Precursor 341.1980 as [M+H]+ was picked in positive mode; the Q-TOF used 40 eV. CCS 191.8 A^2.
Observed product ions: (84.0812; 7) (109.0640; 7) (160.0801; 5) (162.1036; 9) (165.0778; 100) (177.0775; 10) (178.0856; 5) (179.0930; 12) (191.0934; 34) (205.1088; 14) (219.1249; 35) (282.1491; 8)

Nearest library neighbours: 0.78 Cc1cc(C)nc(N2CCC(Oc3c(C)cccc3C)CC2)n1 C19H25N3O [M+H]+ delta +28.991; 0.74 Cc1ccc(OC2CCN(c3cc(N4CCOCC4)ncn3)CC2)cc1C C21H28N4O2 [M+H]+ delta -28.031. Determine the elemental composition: C19H24N4O2. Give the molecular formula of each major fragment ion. 219.1249 C11H15N4O+; 205.1088 C10H13N4O+; 191.0934 C9H11N4O+; 179.0930 C8H11N4O+; 177.0775 C8H9N4O+; 165.0778 C7H9N4O+; 162.1036 C9H12N3+; 84.0812 C5H10N+. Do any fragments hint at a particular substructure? 84.0812 = tetrahydropyridinium (piperidine type). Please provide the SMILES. c1(C)ccc(C)c(OC2CCN(c3ccc(C(=O)NC)nn3)CC2)c1.
